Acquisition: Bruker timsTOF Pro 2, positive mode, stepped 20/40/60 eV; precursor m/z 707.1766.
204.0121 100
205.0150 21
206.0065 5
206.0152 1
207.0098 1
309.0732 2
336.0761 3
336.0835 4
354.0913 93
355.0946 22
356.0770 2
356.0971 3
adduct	[2M+H]+
formula	C18H15N3O3S
smiles	NC(=O)Cc1ccc(NC(=O)c2ccc(-c3cccs3)[nH]c2=O)cc1
